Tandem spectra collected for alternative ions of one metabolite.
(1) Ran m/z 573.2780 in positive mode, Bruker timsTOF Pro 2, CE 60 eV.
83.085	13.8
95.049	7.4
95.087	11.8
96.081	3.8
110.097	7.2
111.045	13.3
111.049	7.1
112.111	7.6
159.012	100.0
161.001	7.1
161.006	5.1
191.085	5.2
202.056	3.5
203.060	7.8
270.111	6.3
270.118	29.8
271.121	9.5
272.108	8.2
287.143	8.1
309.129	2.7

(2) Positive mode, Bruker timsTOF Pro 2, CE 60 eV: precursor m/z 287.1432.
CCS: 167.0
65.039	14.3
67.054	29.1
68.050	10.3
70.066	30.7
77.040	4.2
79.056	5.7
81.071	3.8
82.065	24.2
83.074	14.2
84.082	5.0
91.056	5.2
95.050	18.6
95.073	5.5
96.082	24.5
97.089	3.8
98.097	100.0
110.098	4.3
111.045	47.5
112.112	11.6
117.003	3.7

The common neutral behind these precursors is 286.1354 from 573.2780 as [2M+H]+, 286.1359 from 287.1432 as [M+H]+.
Formula: C13H22N2O3S
Main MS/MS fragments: from the [M+H]+ precursor, 98.097 C6H12N+, 96.082 C6H10N+, 82.065 C5H8N+, 70.066 C4H8N+, 67.054 C5H7+
Predicted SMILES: Cc1cc(S(=O)(=O)N2CCCC(C)C2CN)c(C)o1
Structure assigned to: 1-{1-[(2,5-dimethylfuran-3-yl)sulfonyl]-3-methylpiperidin-2-yl}methanamine
